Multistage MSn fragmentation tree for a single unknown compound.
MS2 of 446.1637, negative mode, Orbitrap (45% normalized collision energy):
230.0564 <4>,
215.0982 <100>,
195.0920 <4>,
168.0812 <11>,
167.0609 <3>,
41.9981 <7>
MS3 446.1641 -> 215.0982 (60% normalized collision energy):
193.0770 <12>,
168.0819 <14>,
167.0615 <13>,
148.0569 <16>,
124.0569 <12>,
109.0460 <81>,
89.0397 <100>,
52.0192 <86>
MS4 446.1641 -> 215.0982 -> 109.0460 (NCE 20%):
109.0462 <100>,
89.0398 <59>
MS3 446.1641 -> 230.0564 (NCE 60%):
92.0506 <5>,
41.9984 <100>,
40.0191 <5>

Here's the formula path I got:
C24H21FN5O3- -(C11H9N3O3)-> C13H12FN2- -(C6H6N2)-> C7H6F-
C24H21FN5O3- -(C13H13FN2)-> C11H8N3O3-
adduct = [M-H]-
formula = C24H22FN5O3
smiles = O=C(Nc1cccc(C2(C)NC(=O)NC2=O)c1)c1nn(-c2ccc(C)cc2F)c2c1CCC2
